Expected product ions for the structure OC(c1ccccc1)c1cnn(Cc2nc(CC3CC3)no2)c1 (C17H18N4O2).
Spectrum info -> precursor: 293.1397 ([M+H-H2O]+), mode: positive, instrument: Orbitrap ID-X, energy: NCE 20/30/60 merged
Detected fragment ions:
dominant (over 30%) | 157.0759 239.0928 293.1397 169.0760
intermediate (5 to 30%) | 140.0494 115.0542 170.0838 55.0542 236.1182 130.0651 171.0917 123.0551 142.0651 119.0490 197.0708
minor (up to 5%) | 91.0541 109.0759 103.0542
